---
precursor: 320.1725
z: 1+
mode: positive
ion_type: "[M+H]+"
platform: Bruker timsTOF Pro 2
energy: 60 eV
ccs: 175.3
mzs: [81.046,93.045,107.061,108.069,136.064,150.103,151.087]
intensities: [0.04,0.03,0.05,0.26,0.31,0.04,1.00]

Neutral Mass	319.1644
Formula	C15H21N5O3
Rdbe	8
Groups	amide; pyrazole
Smiles	CC(C)c1cc(C(=O)NC2COCC2Oc2cn[nH]c2)nn1C
